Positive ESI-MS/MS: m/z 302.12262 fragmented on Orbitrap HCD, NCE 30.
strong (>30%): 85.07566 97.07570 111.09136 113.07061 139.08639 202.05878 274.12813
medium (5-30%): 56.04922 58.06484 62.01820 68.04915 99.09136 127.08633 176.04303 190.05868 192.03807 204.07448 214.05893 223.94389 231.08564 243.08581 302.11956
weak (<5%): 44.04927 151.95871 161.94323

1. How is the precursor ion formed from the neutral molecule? [M+H]+
2. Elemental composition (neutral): C12H14F3N5O
3. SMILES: O=C1CN(C2CN(c3nccc(C(F)(F)F)n3)C2)CCN1
